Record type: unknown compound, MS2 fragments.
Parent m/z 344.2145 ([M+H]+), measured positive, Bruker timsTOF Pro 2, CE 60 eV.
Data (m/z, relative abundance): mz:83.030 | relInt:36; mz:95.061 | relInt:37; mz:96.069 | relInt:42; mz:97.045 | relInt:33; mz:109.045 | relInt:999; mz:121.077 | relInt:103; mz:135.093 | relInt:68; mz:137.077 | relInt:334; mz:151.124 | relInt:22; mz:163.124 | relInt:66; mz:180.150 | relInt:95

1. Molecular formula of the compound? C20H26FN3O
2. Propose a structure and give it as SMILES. C1(Cc2nccn2C)CCCN(C(=O)C(C)(C)c2ccc(F)cc2)C1
